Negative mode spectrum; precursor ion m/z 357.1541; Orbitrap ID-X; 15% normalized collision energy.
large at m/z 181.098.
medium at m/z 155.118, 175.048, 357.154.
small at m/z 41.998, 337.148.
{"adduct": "[M-H]-", "fragments": "181.098 C9H13N2O2-; 175.048 C7H6F3N2-; 155.118 C8H15N2O-", "formula": "C16H21F3N4O2", "rdbe": "7", "groups": "amide, urea, pyridine, trifluoromethyl", "name": "N-ethyl-1-{[({[4-(trifluoromethyl)pyridin-3-yl]methyl}carbamoyl)amino]methyl}cyclobutane-1-carboxamide", "smiles": "CCNC(=O)C1(CNC(=O)NCc2cnccc2C(F)(F)F)CCC1"}
